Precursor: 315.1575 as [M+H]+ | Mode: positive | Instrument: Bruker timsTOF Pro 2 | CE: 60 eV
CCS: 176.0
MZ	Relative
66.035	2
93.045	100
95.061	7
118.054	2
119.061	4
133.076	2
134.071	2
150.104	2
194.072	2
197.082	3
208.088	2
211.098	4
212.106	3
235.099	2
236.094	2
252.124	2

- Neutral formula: C15H18N6O2
- Give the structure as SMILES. Cn1nccc1C1NC(=O)CCC1NC(=O)c1cccc(N)n1
